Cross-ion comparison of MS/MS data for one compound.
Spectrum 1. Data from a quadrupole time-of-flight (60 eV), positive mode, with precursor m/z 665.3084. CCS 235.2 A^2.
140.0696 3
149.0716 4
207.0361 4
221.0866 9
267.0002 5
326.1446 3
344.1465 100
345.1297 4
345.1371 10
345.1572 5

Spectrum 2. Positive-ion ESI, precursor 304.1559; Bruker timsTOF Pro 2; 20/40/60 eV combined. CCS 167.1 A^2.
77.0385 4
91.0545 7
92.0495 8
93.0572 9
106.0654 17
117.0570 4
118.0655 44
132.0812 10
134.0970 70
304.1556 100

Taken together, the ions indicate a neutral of 321.1596 from 665.3084 as [2M+Na]+; 321.1592 from 304.1559 as [M+H-H2O]+.
Q: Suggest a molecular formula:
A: C18H19N5O
Q: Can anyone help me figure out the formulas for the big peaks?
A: from the [M+H-H2O]+ precursor, 134.0970 C9H12N+; 132.0812 C9H10N+; 118.0655 C8H8N+; 106.0654 C7H8N+; 93.0572 C6H7N+
Q: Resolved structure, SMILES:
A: CC(CNc1ccccc1)NC(=O)c1cc(-n2cccn2)ccn1
Q: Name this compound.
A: N-[1-(phenylamino)propan-2-yl]-4-(1H-pyrazol-1-yl)pyridine-2-carboxamide
